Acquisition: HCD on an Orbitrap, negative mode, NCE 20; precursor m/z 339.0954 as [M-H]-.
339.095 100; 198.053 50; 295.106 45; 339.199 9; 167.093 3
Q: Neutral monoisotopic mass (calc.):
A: 340.1035
Q: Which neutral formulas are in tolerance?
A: C21H18ClFO (-1.0 ppm), C16H15F3N2O3 (-2.4 ppm), C11H18F2N4O4S (+2.9 ppm); 45 CHNOPSFCl formulas within 5 ppm
Q: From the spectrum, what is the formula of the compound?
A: C16H15F3N2O3
Q: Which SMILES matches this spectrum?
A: Cn1c(C(=O)N2CCC(C(=O)O)C2)cc2cc(C(F)(F)F)ccc21
